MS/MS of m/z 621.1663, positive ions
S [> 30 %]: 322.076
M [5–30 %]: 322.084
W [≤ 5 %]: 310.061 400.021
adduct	[2M+Na]+
formula	C13H12F3N3O2
instrument	Bruker timsTOF Pro 2
collision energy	20/40/60 eV combined
ccs	223.3
